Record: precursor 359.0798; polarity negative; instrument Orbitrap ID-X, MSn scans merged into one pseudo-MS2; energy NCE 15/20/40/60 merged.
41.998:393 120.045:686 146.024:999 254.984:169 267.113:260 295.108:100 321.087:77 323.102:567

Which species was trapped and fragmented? [M+Cl]-
Candidate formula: C18H16N2O4
Which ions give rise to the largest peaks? 323.102 C18H15N2O4-, 267.113 C16H15N2O2-, 146.024 C8H4NO2-, 120.045 C7H6NO-, 41.998 CNO-
Which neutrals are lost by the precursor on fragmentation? ClH (hydrogen chloride) to 323.102
Which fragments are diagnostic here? 41.998 = cyanate
Functional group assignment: lactam; alcohol; benzene ring
Best-matching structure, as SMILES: O=C1c2ccccc2C(O)N1CCN1C(=O)c2ccccc2C1O
